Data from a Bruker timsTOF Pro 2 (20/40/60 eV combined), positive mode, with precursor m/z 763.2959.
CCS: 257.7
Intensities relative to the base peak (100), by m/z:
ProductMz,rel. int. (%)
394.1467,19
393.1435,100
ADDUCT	[2M+Na]+
FORMULA	C20H22N2O5
